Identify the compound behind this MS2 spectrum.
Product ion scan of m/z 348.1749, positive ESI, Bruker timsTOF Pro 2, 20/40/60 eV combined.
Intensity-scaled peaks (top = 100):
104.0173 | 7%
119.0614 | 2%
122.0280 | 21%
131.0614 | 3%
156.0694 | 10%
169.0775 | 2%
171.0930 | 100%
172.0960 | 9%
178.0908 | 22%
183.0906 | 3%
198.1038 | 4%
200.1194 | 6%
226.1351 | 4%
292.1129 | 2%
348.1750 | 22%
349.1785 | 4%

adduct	[M+H]+
formula	C18H25N3O2S
smiles	CC(C)(C)S(=O)(=O)CCN1CC=C(c2c[nH]c3ncccc23)CC1
